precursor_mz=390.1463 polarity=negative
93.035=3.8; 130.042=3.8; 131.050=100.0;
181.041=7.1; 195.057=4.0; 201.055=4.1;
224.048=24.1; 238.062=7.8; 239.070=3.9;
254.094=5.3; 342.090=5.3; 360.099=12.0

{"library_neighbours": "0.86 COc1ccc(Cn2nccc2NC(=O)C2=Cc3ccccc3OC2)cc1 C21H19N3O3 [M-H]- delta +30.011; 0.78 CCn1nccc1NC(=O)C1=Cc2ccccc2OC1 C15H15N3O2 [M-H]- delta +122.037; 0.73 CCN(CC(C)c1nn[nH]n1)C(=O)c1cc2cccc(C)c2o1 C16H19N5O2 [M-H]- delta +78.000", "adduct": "[M-H]-", "candidate_formulas": "C22H21N3O4 (+0.9 ppm), C14H32Cl2N3O3P (-5.8 ppm), C11H22F4N7O2P (+6.9 ppm); 110 CHNOPSFCl formulas within 10 ppm", "formula": "C22H21N3O4", "fragments": "360.099 C20H14N3O4-, 238.062 C13H8N3O2-, 224.048 C12H6N3O2-, 181.041 C11H5N2O-, 131.050 C9H7O-", "rdbe": "14", "smiles": "COc1cccc(Cn2nccc2NC(=O)C2=Cc3ccccc3OC2)c1OC", "instrument": "Bruker timsTOF Pro 2", "collision_energy": "40 eV", "ccs": "198.5"}
